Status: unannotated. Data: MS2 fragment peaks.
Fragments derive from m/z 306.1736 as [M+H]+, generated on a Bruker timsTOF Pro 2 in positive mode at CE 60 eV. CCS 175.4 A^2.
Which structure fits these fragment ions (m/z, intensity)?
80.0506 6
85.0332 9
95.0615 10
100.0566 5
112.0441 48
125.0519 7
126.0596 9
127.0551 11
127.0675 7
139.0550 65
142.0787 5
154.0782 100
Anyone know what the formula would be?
C15H20FN5O
Canonical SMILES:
CCc1ncnc(N2CC(CO)C(c3cnn(C)c3)C2)c1F
Proper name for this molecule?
[(3S,4R)-1-(6-ethyl-5-fluoropyrimidin-4-yl)-4-(1-methyl-1H-pyrazol-4-yl)pyrrolidin-3-yl]methanol
